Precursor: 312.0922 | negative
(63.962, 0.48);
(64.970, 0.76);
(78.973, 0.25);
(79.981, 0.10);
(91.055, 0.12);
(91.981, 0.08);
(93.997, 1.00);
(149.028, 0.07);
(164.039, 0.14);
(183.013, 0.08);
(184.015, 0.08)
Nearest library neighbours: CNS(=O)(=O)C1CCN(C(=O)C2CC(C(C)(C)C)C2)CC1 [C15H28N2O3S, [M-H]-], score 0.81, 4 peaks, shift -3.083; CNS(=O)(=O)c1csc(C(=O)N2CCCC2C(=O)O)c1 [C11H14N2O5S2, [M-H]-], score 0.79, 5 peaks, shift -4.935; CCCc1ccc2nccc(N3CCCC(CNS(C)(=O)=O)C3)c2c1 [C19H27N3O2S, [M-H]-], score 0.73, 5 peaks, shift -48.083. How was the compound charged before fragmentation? [M-H]-. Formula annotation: C14H19NO5S. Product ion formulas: 164.039 C5H10NO3S-, 93.997 CH4NO2S-, 91.981 CH2NO2S-, 91.055 C7H7-, 79.981 H2NO2S-, 78.973 HNO2S-, 64.970 HO2S-, 63.962 O2S-. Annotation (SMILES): O=C(O)c1ccc(CCNS(=O)(=O)CC2CCCO2)cc1. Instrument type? Orbitrap ID-X. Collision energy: 60% (normalized).
